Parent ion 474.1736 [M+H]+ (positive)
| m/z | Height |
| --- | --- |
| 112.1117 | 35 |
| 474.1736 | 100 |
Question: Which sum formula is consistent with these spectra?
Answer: C28H27NO4S
Question: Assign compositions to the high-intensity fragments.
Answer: 112.1117 C7H14N+
Question: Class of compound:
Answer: Carbonyl compounds
Question: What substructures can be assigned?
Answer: ketone, phenol, tertiary amine, benzene ring, piperidine, thiophene
Question: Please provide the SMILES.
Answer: c12cc(O)ccc1c(C(=O)c1ccc(OCCN3CCCCC3)cc1)c(-c1ccc(O)cc1)s2
Question: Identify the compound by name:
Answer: raloxifene
Question: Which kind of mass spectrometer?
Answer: Orbitrap ID-X
Question: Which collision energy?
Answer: NCE 20%
